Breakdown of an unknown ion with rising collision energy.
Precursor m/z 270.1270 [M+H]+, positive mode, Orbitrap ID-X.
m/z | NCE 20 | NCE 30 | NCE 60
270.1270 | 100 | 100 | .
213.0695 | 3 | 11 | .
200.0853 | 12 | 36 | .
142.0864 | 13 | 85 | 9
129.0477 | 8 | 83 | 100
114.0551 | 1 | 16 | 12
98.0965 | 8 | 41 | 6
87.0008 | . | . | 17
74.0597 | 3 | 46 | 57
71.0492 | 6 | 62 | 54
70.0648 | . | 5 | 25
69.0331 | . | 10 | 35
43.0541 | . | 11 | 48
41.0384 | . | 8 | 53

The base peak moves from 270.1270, C12H20N3O2S+, at the lowest energy to 129.0477, C5H9N2S+, at the highest.
{"fragments": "200.0853 C8H14N3OS+; 142.0864 C7H12NO2+; 129.0477 C5H9N2S+; 114.0551 C5H8NO2+; 98.0965 C6H12N+; 87.0008 C2H3N2S+; 74.0597 C3H8NO+; 71.0492 C4H7O+", "formula": "C12H19N3O2S", "smiles": "C(=O)(c1nnc(C(C)C)s1)N(CC)C1CCOC1"}
